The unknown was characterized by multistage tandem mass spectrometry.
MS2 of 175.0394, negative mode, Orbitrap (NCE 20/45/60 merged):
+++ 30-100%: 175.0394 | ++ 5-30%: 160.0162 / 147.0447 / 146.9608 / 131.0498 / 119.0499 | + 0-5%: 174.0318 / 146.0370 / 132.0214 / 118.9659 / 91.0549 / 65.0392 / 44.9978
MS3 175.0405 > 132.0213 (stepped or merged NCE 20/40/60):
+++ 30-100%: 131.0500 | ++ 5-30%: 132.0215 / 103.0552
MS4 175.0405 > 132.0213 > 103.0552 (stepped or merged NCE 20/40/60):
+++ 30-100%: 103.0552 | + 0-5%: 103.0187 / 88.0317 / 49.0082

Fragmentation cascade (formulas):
C10H7O3- -(C2H3O)-> C8H4O2-
Q: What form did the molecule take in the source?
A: [M-H]-
Q: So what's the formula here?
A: C10H8O3
Q: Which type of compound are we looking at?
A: Hydroxycoumarins
Q: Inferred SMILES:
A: Cc1cc(=O)oc2ccc(O)cc12
Q: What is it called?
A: 6-Hydroxy-4-methylcoumarin
